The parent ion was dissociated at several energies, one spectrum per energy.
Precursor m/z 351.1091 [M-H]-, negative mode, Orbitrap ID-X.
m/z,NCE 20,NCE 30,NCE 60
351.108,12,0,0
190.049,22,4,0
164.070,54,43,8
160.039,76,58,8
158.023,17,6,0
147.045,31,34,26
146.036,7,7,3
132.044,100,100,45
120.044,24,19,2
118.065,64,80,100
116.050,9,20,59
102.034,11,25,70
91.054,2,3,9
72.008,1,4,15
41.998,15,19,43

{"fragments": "147.045 C9H7O2-; 118.065 C8H8N-; 116.050 C8H6N-; 72.008 C2H2NO2-; 41.998 CNO-", "formula": "C18H16N4O4", "smiles": "c1ccc(CC(NC(=O)Cn2nnc3ccccc3c2=O)C(=O)O)cc1", "name": "(2S)-2-[[2-(4-oxo-1,2,3-benzotriazin-3-yl)acetyl]amino]-3-phenylpropanoic acid"}
